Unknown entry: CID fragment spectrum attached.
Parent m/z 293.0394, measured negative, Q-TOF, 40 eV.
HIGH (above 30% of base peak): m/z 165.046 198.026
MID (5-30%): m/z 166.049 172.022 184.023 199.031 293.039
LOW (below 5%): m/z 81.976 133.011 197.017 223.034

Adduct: [M-H]-
Neutral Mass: 294.0463
Precursor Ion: C16H9N2O2S-
Fragments: 198.026 C11H6N2S-; 184.023 C11H6NS-; 172.022 C10H6NS-
Formula: C16H10N2O2S
Rdbe: 13
Groups: amide, nitrile, benzene ring, furan, thiophene
Smiles: N#Cc1cc(-c2ccccc2)sc1NC(=O)c1ccco1
